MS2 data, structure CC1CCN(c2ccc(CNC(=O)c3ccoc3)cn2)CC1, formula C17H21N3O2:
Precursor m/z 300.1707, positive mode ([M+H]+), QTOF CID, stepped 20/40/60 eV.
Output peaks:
• 92.0498 ... 3% C6H6N+
• 94.0288 ... 3% C5H4NO+
• 95.0130 ... 15% C5H3O2+
• 106.0656 ... 3%
• 107.0608 ... 8% C6H7N2+
• 119.0612 ... 10% C7H7N2+
• 120.0693 ... 3% C7H8N2+
• 133.0764 ... 5% C8H9N2+
• 134.0915 ... 2%
• 177.1391 ... 3% C11H17N2+
• 189.1394 ... 40% C12H17N2+
• 230.0933 ... 9% C12H12N3O2+
• 256.1085 ... 5% C14H14N3O2+
• 270.1241 ... 4% C15H16N3O2+
• 298.1559 ... 6%
• 300.1715 ... 100% C17H22N3O2+
Ion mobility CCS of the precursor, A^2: 177.3
